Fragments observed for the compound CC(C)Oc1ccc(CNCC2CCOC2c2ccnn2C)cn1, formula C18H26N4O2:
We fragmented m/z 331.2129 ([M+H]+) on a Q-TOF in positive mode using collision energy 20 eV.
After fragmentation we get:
tall, above 30% of base peak:
289.167 [C15H21N4O2+], 260.140, 182.129 [C9H16N3O+], 153.103 [C8H13N2O+], 150.092 [C9H12NO+], 108.045 [C6H6NO+]
medium, 5-30%:
331.213 [C18H27N4O2+], 302.186 [C17H24N3O2+]
